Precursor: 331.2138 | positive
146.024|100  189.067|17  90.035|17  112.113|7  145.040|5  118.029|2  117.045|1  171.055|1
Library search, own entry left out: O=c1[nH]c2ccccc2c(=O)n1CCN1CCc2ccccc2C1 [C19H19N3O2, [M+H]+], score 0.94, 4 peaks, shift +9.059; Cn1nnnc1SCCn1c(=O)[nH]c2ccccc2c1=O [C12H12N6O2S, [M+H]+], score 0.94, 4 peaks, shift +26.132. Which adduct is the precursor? [M+H]+. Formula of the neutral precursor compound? C18H26N4O2. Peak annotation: 189.067 C10H9N2O2+; 145.040 C8H5N2O+; 112.113 C7H14N+. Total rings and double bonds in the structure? 8. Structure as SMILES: CN1CCCC(CN(C)c2nc3ccccc3c(=O)n2CCO)C1. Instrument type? Bruker timsTOF Pro 2. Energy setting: 60 eV. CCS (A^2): 176.9.
